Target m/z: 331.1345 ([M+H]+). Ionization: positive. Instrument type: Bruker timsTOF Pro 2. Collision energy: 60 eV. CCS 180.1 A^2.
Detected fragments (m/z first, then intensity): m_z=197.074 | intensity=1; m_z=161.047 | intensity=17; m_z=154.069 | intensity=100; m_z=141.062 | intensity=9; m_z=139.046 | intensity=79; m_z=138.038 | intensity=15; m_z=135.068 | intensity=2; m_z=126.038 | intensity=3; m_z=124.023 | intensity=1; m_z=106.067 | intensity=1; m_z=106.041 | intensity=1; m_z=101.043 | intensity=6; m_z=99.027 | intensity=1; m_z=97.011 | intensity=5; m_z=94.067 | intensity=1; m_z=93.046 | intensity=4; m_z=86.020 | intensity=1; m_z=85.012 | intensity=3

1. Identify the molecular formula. C15H18N6OS
2. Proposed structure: CCc1nc(CCNC(=O)c2nc3nccc(C)n3n2)sc1C
